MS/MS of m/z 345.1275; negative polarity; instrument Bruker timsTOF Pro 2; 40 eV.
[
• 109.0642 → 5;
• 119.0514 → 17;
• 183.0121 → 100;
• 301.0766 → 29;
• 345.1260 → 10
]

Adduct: [M-H]-
Formula: C18H22N2O3S
Smiles: Cc1ccc(CN(C)C)cc1NS(=O)(=O)c1ccc2c(c1)CCO2
